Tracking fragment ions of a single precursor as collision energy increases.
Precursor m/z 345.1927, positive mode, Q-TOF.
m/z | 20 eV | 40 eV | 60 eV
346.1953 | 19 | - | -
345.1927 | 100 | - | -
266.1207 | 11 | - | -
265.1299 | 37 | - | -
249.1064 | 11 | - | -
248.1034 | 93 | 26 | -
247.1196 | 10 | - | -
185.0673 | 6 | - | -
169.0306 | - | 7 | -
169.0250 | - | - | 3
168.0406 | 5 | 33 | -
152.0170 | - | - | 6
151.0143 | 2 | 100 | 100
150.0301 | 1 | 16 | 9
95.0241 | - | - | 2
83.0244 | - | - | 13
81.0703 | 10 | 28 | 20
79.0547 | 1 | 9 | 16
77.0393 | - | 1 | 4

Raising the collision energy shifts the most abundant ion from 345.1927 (C18H25N4O3+) to 151.0143 (C6H3N2O3+).
{"adduct": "[M+H]+", "formula": "C18H24N4O3", "name": "N3,N5-bis(cyclohex-3-en-1-yl)-4-hydroxy-1-methyl-1H-pyrazole-3,5-dicarboxamide", "smiles": "C1C=CCCC1NC(=O)c1nn(C)c(C(=O)NC2CC=CCC2)c1O"}
